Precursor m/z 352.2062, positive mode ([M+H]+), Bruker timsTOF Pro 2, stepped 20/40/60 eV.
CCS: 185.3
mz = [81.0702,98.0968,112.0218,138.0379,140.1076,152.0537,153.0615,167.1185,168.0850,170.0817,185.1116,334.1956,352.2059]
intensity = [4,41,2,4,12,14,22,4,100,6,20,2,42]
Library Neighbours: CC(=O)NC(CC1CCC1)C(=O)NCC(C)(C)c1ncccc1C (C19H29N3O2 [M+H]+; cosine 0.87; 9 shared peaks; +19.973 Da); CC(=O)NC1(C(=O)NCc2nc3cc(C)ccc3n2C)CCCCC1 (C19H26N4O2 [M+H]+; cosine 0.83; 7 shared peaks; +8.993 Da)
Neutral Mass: 351.1980
Candidate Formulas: C11H29N9S2 (+0.5 ppm), C18H26F5N (+1.1 ppm), C18H29N3O2S (+2.5 ppm), C17H28F3NO3 (-9.1 ppm); 31 CHNOPSFCl formulas within 10 ppm
Formula: C18H29N3O2S
Fragments: 185.1116 C9H17N2S+; 168.0850 C9H14NS+; 153.0615 C8H11NS+; 152.0537 C8H10NS+; 98.0968 C6H12N+
Groups: amide, thiazole
Smiles: CC(=O)NC(CC1CCC1)C(=O)NC(C)c1nc(C(C)(C)C)cs1
